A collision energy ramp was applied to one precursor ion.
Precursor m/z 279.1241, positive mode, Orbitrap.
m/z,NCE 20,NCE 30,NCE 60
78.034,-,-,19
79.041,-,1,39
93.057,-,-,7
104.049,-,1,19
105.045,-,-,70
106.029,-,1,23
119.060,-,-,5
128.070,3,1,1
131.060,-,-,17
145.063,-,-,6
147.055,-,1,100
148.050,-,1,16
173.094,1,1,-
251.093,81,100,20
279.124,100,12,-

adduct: [M+H]+
fragments: 251.093 C14H11N4O+; 148.050 C7H6N3O+; 106.029 C6H4NO+; 105.045 C6H5N2+; 104.049 C7H6N+; 79.041 C5H5N+; 78.034 C5H4N+
formula: C16H14N4O
smiles: c1(-c2nc(C3(c4ccncc4)CCC3)no2)ccncc1
